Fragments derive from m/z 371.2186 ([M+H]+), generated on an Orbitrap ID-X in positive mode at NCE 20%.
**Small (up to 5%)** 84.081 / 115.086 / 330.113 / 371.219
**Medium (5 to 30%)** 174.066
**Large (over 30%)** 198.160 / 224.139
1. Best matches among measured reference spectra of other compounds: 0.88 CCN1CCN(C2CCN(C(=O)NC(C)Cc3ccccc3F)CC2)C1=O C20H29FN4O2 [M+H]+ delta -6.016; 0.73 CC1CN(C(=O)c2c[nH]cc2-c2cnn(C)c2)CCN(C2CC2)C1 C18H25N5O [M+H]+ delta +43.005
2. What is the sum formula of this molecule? C19H26N6O2
3. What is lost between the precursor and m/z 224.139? C8H9N3
4. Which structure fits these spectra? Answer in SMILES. CCN1CCN(C2CCN(C(=O)Nc3ccc(C)c4cn[nH]c34)CC2)C1=O
